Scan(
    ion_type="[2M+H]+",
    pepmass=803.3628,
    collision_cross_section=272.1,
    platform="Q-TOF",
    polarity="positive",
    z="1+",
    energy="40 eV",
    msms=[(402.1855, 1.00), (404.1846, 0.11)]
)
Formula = C21H27N3O3S
